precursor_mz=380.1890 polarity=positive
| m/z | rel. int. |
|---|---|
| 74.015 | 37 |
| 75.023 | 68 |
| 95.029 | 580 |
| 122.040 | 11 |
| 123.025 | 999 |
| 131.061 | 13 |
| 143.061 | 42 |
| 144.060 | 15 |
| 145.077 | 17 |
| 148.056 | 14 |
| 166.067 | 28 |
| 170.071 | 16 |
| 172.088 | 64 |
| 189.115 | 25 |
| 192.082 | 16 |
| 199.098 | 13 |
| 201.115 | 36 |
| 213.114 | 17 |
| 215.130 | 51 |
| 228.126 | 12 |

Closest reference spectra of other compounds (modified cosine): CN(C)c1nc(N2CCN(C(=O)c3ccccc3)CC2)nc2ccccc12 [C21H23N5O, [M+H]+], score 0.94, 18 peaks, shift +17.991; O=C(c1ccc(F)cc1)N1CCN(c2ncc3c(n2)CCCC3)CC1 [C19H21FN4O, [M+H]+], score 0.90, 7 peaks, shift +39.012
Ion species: [M+H]+
Possible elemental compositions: C21H22FN5O (+2.3 ppm), C11H26N9O4P (-7.4 ppm), C12H26ClN9O3 (-7.9 ppm), C21H27F2NOS (+9.4 ppm), C15H27F2N5O2S (-9.6 ppm); 61 CHNOPSFCl formulas within 10 ppm
Formula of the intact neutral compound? C21H22FN5O
Give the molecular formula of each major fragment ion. 215.130 C12H15N4+; 143.061 C9H7N2+; 123.025 C7H4FO+; 95.029 C6H4F+; 75.023 C6H3+
Identify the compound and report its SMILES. CN(C)c1nc(N2CCN(C(=O)c3ccc(F)cc3)CC2)nc2ccccc12
Which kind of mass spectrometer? Bruker timsTOF Pro 2
CE: 60 eV
Collision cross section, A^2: 189.0
